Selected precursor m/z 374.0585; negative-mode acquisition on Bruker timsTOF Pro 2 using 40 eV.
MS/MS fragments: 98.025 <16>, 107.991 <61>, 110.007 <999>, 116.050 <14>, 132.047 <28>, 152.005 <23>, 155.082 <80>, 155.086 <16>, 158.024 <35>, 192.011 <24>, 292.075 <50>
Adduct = [M+HCOO]-
Neutral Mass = 329.0601
Formula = C13H16ClN3O3S
Fragments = 292.075 C13H14N3O3S-; 155.082 C7H11N2O2-; 110.007 C5H4NS-; 107.991 C5H2NS-
Smiles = O=C1CCC(=O)N1CCCNC(=O)NCc1ccc(Cl)s1
